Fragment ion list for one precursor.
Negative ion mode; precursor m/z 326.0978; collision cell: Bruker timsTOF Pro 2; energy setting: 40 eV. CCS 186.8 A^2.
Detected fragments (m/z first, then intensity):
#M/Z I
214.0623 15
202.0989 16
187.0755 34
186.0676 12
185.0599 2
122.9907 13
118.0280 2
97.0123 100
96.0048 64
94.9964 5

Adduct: [M-H]-
Formula: C17H17N3O2S
Smiles: c1c(OC)cccc1-c1cc(NC(=O)Cc2cccs2)n(C)n1
